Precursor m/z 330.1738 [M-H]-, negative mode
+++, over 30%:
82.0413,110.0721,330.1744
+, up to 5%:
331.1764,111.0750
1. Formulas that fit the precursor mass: C17H22FN5O (+0.7 ppm), C16H29NO4S (-2.0 ppm), C13H28ClF2N3O2 (-8.3 ppm); 26 CHNOPSFCl formulas within 10 ppm
2. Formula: C17H22FN5O
3. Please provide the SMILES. CCn1nccc1NC(=O)NC1CCCN(c2ccccc2F)C1
4. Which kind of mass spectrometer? Bruker timsTOF Pro 2
5. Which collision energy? 20/40/60 eV combined
6. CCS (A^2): 185.1
